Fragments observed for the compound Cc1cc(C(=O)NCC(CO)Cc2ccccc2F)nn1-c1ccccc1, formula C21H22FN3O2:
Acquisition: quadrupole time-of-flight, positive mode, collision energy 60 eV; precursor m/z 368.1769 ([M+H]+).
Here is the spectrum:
m/z | intensidad | asignación
---: | ---: | ---:
185.0718 | 999 | 
184.0637 | 158 | C11H8N2O+
159.0922 | 252 | C10H11N2+
158.0607 | 110 | 
157.0766 | 253 | 
156.0687 | 110 | C10H8N2+
144.0451 | 269 | 
142.0530 | 346 | C9H6N2+
140.0501 | 107 | 
130.0655 | 367 | C9H8N+
128.0579 | 209 | 
118.0646 | 274 | 
116.0501 | 936 | 
109.0453 | 708 | C7H6F+
103.0544 | 121 | C8H7+
91.0544 | 348 | C7H7+
89.0388 | 672 | C7H5+
77.0388 | 254 | C6H5+
CCS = 191.1
